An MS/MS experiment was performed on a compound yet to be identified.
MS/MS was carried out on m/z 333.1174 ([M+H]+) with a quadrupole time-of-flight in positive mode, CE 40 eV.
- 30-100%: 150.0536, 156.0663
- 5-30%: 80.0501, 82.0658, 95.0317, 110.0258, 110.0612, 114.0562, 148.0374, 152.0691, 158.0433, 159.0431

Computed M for [M+H]+: 333.1174 - 1.0073 = 332.1101
Got 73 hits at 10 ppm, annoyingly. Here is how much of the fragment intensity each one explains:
C14H19F2N2O3P 0.0 ppm, 100%
C13H15F3N4O3 +1.5 ppm, 100%
C10H16F4N4O4 -1.9 ppm, 100%
C13H18F2N4O2S -5.2 ppm, 100%
The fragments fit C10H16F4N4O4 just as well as C13H15F3N4O3, but the true formula is C13H15F3N4O3 (+1.5 ppm, RDBE 7).
Major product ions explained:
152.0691 C6H9F3N+, loss of C7H7N3O3
150.0536 C6H7F3N+, loss of C7H9N3O3
148.0374 C6H5F3N+, loss of C7H11N3O3
82.0658 C5H8N+, loss of C8H8F3N3O3
Spectrum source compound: FC(F)(F)C1=CCN(C(=O)c2cn(C3COCC3O)nn2)CC1, C13H15F3N4O3.
Isomers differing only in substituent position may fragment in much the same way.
